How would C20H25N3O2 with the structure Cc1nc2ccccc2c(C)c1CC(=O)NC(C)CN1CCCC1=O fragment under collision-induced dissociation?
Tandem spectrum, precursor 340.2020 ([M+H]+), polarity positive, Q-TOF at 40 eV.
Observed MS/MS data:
major, > 30 %: 126.092 170.097 198.092 | moderate, 5–30 %: 340.203 | minor, ≤ 5 %: 98.098 143.119 255.151
Ion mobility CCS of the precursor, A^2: 181.6
